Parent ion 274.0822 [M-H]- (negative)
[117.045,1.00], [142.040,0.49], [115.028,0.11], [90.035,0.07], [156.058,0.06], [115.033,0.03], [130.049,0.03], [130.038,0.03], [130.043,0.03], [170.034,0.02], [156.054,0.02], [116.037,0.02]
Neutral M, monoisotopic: 275.0906
State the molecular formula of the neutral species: C13H13N3O4
Assigned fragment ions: 156.058 C9H6N3-, 142.040 C8H4N3-, 117.045 C7H5N2-, 115.028 C4H5NO3-
Functional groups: carboxylic acid; amide; pyridine; morpholine; pyrazole
Proposed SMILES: O=C(O)C1CN(C(=O)c2cnn3ccccc23)CCO1
MS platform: Bruker timsTOF Pro 2
Energy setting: 60 eV
CCS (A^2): 162.5
